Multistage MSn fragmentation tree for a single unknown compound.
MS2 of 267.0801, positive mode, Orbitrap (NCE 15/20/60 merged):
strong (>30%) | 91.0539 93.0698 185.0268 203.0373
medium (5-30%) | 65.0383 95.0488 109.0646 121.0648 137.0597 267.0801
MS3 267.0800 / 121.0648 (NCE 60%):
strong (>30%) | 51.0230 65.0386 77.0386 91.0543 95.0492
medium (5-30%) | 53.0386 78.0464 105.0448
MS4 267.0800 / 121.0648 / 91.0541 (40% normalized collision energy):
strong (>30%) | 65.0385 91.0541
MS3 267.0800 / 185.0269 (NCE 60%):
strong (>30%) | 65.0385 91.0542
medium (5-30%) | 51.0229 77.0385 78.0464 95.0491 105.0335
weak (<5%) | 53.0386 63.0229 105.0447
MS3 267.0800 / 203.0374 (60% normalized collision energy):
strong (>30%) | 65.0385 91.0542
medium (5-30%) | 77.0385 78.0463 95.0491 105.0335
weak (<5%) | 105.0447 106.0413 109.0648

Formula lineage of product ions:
C12H15N2O3S+, minus C4H6N2O2S gives C8H9O+, minus CH2O gives C7H7+
C12H15N2O3S+, minus C4H6N2 gives C8H9O3S+
Question: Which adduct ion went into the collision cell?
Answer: [M+H]+
Question: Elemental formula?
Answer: C12H14N2O3S
Question: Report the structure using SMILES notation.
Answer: COc1ccc(C)cc1S(=O)(=O)n1ccc(C)n1
